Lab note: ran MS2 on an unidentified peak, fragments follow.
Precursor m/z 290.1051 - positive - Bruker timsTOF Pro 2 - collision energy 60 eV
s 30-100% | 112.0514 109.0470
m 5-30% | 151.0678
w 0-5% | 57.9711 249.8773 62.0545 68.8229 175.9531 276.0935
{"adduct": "[M+H]+", "fragments": "151.0678 C8H8FN2+", "formula": "C13H12FN5O2", "groups": "benzene ring; aryl fluoride", "smiles": "Cc1ccc(-c2noc(Cn3ncn(C)c3=O)n2)cc1F"}
